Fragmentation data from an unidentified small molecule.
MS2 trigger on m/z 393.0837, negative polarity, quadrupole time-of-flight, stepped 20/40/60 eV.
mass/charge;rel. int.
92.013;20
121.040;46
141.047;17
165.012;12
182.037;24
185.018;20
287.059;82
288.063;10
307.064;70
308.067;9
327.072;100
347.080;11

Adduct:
[M+HCOO]-
Elemental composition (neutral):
C15H16ClF3N2O2
Can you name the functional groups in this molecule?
amide, benzene ring, pyrrolidine, trifluoromethyl, aryl chloride
Suggested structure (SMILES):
Cc1cccc(CC(=O)N2CC(C(N)=O)C(C(F)(F)F)C2)c1Cl
